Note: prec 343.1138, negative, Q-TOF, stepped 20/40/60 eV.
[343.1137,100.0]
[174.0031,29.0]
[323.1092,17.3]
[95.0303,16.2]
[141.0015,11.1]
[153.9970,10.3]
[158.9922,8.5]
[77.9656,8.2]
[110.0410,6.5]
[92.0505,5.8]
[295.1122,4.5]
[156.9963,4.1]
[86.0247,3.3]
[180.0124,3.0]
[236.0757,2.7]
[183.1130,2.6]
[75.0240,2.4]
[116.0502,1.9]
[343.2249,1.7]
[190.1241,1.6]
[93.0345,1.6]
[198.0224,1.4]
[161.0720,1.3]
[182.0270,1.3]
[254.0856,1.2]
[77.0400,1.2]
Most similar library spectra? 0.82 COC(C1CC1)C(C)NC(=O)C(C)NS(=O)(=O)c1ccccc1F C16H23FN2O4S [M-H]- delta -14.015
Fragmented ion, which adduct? [M-H]-
Candidate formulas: C15H19ClF2N4O (-1.4 ppm), C15H21FN2O4S (+1.4 ppm), C18H20N2O3S (+4.7 ppm); 80 CHNOPSFCl formulas within 10 ppm
What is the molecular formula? C15H21FN2O4S
Main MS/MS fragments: 323.1092 C15H19N2O4S-; 174.0031 C6H5FNO2S-; 95.0303 C6H4F-
Determine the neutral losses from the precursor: FH (hydrogen fluoride) to 323.1092
Detected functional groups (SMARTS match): amide; alcohol; sulfonamide; benzene ring; aryl fluoride
Write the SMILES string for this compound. CC(NS(=O)(=O)c1ccccc1F)C(=O)NCCC1(CO)CC1
